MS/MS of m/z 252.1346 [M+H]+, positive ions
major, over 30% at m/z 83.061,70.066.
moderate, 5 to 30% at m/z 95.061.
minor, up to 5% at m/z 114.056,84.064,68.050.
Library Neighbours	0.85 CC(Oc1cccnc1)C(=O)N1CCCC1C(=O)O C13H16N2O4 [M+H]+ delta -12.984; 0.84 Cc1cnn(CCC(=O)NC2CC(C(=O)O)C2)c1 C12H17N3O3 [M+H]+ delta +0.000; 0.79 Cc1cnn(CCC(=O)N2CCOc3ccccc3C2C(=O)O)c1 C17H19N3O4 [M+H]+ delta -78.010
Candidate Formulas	C12H17N3O3 (+1.3 ppm), C9H18FN3O4 (-3.2 ppm), C7H18ClN7O (+4.7 ppm), C12H20ClF2N (+8.3 ppm); 9 CHNOPSFCl formulas within 10 ppm
Formula	C12H17N3O3
Precursor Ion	C12H18N3O3+
Diagnostic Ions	70.066 = pyrrolinium (proline/pyrrolidine immonium)
Smiles	N1(C(=O)CCn2cc(C)cn2)CCCC1C(=O)O
Instrument	Bruker timsTOF Pro 2
Collision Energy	60 eV
Ccs	154.8
